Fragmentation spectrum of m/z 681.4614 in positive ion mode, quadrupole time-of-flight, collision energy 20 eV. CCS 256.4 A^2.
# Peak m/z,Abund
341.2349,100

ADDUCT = [2M+H]+
FORMULA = C20H28N4O
PRECURSOR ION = C40H57N8O2+
FRAGMENTS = 341.2349 C20H29N4O+
RDBE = 9
SMILES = Cc1n[nH]c(C)c1CC(=O)N(CC(C)C)C1CCCc2cccnc21
NAME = 2-(3,5-dimethyl-1H-pyrazol-4-yl)-N-(2-methylpropyl)-N-(5,6,7,8-tetrahydroquinolin-8-yl)acetamide
